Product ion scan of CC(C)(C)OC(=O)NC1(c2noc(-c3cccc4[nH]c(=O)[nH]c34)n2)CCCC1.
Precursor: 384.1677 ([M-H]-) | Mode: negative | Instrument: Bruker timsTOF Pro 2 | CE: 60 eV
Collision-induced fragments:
115.0304 7 C7H3N2-
129.0336 70
131.0255 13 C7H3N2O-
132.0331 85
133.0407 21 C7H5N2O-
157.0285 100
159.0203 37 C8H3N2O2-
183.0302 6 C9H3N4O-
200.0347 43
201.0430 17 C9H5N4O2-
267.0878 4 C14H11N4O2-
